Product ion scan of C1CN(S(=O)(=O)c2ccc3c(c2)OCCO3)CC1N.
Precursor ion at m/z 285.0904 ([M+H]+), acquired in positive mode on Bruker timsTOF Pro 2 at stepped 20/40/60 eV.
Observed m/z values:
<77.040, 4> [C6H5+]
<79.019, 4> [C5H3O+]
<107.014, 61> [C6H3O2+]
<135.045, 71> [C8H7O2+]
<149.039, 8>
<151.040, 11>
<163.051, 6>
<183.012, 3> [C8H7O3S+]
<199.007, 62> [C8H7O4S+]
<268.064, 14> [C12H14NO4S+]
<285.091, 100> [C12H17N2O4S+]
CCS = 167.4
